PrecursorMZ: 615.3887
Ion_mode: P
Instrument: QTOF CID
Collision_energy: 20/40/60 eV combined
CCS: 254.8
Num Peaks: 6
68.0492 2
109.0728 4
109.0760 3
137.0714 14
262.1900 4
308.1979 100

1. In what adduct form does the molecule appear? [2M+H]+
2. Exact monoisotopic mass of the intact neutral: 307.1896
3. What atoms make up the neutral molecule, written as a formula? C16H25N3O3
4. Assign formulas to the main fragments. 308.1979 C16H26N3O3+; 262.1900 C15H24N3O+; 137.0714 C7H9N2O+; 109.0760 C6H9N2+
5. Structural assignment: Cc1n[nH]c(C)c1CC(=O)NC(CC1CCCCC1)C(=O)O
6. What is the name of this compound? 3-cyclohexyl-2-[2-(3,5-dimethyl-1H-pyrazol-4-yl)acetamido]propanoic acid
